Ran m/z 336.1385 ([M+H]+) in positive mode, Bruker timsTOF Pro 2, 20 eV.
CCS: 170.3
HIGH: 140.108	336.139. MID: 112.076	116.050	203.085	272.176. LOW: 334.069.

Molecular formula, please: C16H21N3O3S. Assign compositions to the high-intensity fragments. 140.108 C8H14NO+, 116.050 C8H6N+, 112.076 C6H10NO+. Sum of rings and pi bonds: 8. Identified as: 1-(3-cyanophenyl)-N-[3-(2-oxopiperidin-1-yl)propyl]methanesulfonamide. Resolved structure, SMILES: N#Cc1cccc(CS(=O)(=O)NCCCN2CCCCC2=O)c1.
